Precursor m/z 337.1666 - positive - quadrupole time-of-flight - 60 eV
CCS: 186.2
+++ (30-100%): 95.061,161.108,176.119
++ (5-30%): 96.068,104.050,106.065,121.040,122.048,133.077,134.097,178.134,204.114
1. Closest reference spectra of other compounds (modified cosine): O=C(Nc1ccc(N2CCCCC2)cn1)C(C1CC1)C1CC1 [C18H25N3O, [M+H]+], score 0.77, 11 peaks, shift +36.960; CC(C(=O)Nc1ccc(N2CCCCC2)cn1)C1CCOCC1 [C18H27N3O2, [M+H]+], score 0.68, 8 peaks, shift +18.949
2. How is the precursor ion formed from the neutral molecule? [M+H]+
3. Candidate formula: C19H20N4O2
4. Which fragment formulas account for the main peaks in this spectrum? 176.119 C10H14N3+; 161.108 C10H13N2+; 95.061 C5H7N2+
5. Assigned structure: O=C(Cc1noc2ccccc12)Nc1ccc(N2CCCCC2)cn1
6. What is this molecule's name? 2-(1,2-benzoxazol-3-yl)-N-[5-(piperidin-1-yl)pyridin-2-yl]acetamide
